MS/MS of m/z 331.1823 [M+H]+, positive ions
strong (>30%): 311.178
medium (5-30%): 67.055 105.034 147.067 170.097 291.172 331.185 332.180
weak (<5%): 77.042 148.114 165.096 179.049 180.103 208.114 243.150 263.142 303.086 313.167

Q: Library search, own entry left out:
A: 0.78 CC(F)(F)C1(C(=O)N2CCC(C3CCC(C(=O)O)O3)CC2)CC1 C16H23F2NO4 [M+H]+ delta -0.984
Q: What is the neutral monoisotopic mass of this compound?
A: 330.1755
Q: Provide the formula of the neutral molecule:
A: C16H24F2N2O3
Q: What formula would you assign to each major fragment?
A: 311.178 C16H24FN2O3+; 291.172 C16H23N2O3+; 147.067 C9H9NO+; 105.034 C7H5O+; 67.055 C5H7+
Q: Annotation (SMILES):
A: CC(F)(F)C1(C(=O)N2CCC(C3CCC(C(N)=O)O3)CC2)CC1
Q: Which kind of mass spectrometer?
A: Bruker timsTOF Pro 2
Q: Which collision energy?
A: 20/40/60 eV combined
Q: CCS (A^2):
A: 162.0
